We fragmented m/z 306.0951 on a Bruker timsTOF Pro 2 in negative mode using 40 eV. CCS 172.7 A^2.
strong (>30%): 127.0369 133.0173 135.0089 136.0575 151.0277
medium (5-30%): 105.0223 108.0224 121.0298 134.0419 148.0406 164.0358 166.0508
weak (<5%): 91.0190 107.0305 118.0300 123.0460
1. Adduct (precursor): [M-H]-
2. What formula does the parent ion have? C16H14F2NO3-
3. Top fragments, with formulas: 151.0277 C7H5NO3-, 133.0173 C7H3NO2-, 127.0369 C7H5F2-
4. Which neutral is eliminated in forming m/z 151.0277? C9H9F2
5. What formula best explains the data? C16H15F2NO3
6. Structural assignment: COc1ccc(C(=O)NCCc2c(F)cccc2F)c(O)c1
